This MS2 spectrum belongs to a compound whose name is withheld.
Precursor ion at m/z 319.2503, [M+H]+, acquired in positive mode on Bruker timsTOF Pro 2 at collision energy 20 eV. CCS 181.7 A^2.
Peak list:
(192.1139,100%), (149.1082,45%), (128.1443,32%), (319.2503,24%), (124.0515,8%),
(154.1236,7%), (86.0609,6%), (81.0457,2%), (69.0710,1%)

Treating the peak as [M+H]+ leaves a neutral of 319.2503 - 1.0073 = 318.2430 Da.
10 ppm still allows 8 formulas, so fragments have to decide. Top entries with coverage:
C15H31FN4O2 -0.3 ppm, 23%
C16H35N2O2P -1.9 ppm, 23%
C18H30N4O +3.3 ppm, 100%
C11H27FN10 +8.2 ppm, 67%
Note: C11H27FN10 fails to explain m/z 124.0515, but C18H30N4O accounts for it as C5H6N3O+.
C18H30N4O accounts for the largest share of fragment intensity and is selected (+3.3 ppm, RDBE 6).
Product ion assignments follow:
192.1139 C10H14N3O+, loss of C8H17N
154.1236 C9H16NO+, loss of C9H15N3
149.1082 C9H13N2+, loss of C9H18N2O
128.1443 C8H18N+, loss of C10H13N3O
124.0515 C5H6N3O+, loss of C13H25N
The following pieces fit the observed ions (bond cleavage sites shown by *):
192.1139 *C(=O)NCc1ccn(C2CCCC2)n1
154.1236 *C(=O)N(CC1CCC1)C(C)C
149.1082 *Cc1ccn(C2CCCC2)n1
128.1443 *N(CC1CCC1)C(C)C
The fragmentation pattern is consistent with CC(C)N(CC1CCC1)C(=O)NCc1ccn(C2CCCC2)n1, formula C18H30N4O.
